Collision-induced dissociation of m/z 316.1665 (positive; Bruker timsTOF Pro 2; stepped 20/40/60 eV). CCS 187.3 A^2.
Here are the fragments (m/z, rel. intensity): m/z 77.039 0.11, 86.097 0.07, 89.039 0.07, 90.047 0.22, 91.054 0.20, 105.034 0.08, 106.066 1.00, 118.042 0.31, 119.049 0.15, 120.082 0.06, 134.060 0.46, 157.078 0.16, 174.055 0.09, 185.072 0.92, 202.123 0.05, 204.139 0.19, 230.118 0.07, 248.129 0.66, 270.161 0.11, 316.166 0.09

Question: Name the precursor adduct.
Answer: [M+H]+
Question: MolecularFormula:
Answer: C17H21N3O3
Question: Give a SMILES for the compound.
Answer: CCC(C)C(NC(=O)c1ccc(Cn2cccn2)cc1)C(=O)O
Question: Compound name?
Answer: (2S,3S)-3-methyl-2-({4-[(1H-pyrazol-1-yl)methyl]phenyl}formamido)pentanoic acid
